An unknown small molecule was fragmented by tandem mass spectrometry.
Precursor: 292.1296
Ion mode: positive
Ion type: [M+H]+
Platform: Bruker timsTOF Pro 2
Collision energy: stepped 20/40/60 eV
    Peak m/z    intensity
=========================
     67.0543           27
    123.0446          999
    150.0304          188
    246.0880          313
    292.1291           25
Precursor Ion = C14H18N3O4+
Fragments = 246.0880 C12H12N3O3+; 150.0304 C6H4N3O2+; 123.0446 C7H7O2+
Formula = C14H17N3O4
Rdbe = 8
Groups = ester; amide; furan; pyrazole
Smiles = CCOC(=O)c1cn(C)nc1NC(=O)c1oc(C)cc1C
